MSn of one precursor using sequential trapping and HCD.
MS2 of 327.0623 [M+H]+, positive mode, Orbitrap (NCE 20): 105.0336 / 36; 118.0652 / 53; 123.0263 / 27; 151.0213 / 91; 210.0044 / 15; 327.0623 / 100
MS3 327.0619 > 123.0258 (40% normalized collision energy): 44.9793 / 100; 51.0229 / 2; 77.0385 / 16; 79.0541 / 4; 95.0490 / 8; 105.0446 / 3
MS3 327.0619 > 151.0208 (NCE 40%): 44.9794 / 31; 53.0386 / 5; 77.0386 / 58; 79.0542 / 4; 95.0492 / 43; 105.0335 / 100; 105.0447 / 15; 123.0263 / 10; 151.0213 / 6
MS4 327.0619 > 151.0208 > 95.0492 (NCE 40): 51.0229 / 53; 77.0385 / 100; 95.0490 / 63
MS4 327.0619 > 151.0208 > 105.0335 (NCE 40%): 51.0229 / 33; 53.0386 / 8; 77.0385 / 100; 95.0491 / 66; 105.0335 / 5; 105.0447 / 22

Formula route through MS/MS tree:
C17H15N2OS2+ -(C10H8N2OS)-> C7H7S+
C17H15N2OS2+ -(C9H8N2S)-> C8H7OS+ -(C2S)-> C6H7O+
C17H15N2OS2+ -(C9H8N2S)-> C8H7OS+ -(CH2S)-> C7H5O+
Elemental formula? C17H14N2OS2
Q: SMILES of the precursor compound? c1ccc(C)c(-c2nsc(SCC(=O)c3ccccc3)n2)c1
